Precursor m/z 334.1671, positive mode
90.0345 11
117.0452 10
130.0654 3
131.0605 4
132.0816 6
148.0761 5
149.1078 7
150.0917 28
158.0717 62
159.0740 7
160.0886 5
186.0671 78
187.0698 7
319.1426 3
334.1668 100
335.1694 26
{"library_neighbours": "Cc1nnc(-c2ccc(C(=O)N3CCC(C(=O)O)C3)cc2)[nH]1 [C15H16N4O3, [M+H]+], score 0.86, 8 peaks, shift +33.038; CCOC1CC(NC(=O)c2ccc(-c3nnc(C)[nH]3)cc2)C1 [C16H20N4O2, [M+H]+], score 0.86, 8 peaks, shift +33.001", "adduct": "[M+H]+", "formula": "C19H19N5O", "precursor_ion": "C19H20N5O+", "smiles": "Cc1nnc(-c2ccc(C(=O)Nc3ccc4c(c3)N(C)CC4)cc2)[nH]1", "instrument": "Bruker timsTOF Pro 2", "collision_energy": "stepped 20/40/60 eV", "ccs": "190.3"}
